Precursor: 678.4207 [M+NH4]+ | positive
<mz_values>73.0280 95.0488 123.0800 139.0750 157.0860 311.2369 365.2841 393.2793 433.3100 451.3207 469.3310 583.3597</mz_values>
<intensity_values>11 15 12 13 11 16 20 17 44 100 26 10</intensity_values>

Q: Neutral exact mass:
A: 660.3873
Q: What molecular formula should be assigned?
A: C37H56O10
Q: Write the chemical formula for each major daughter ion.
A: 469.3310 C30H45O4+, 451.3207 C30H43O3+, 433.3100 C30H41O2+
Q: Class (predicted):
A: Steroids and steroid derivatives / Cycloartanols and derivatives
Q: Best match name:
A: 26-Deoxyactein
Q: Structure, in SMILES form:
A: CC(=O)OC1CC23CC24CCC(OC2OCC(O)C(O)C2O)C(C)(C)C4CCC3C2(C)CC3OC4(CC(C)C3C12C)OCC1(C)OC14
Q: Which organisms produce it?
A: Actaea racemosa, Actaea cimicifuga, Actaea elata, Actaea yunnanensis and 2 more
Q: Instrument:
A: Orbitrap ID-X
Q: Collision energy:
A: NCE 20%
